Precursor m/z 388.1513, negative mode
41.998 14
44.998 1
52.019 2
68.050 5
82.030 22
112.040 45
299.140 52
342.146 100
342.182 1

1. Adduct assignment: [M+HCOO]-
2. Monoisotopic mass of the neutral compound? 343.1532
3. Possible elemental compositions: C16H23F2N3OS (+0.3 ppm), C18H21N3O4 (-0.3 ppm), C9H23FN7O4P (-0.6 ppm); 26 CHNOPSFCl formulas within 5 ppm
4. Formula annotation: C18H21N3O4
5. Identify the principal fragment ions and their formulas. 342.146 C18H20N3O4-, 41.998 CNO-
6. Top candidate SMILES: O=C(NCc1cn(CCO)c(=O)[nH]c1=O)c1ccc2c(c1)CCCC2
7. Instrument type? Orbitrap ID-X, MSn scans merged into one pseudo-MS2
8. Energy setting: NCE 15/20/40/60 merged
